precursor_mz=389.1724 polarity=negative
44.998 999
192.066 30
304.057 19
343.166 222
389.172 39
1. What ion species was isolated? [M+HCOO]-
2. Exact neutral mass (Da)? 344.1736
3. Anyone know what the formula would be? C19H24N2O4
4. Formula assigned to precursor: C20H25N2O6-
5. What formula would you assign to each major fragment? 343.166 C19H23N2O4-, 192.066 C10H10NO3-
6. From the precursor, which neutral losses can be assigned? CH2O2 (formic acid from the adduct) to 343.166
7. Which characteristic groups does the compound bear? alcohol; methoxy; urea; benzene ring
8. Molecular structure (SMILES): COc1cccc(C(O)CNC(=O)NC(C)c2cccc(OC)c2)c1
9. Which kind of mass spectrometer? Orbitrap ID-X
10. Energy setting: NCE 15%
